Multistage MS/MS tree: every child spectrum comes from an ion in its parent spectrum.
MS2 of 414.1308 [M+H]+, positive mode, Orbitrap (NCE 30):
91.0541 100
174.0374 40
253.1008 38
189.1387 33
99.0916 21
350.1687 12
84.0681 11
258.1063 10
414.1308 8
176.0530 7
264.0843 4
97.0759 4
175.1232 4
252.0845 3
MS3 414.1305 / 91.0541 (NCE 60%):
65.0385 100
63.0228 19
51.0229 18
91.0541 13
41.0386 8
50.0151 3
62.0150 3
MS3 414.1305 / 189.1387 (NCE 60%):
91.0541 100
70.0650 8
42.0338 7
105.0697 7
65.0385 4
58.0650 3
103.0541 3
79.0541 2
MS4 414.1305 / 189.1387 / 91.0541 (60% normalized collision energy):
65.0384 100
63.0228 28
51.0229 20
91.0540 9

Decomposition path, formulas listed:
C21H24N3O2S2+, minus C14H17N3O2S2 gives C7H7+
1. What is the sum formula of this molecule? C21H23N3O2S2
2. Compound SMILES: c1ccccc1-c1csc(CN2CCN(S(=O)(=O)Cc3ccccc3)CC2)n1
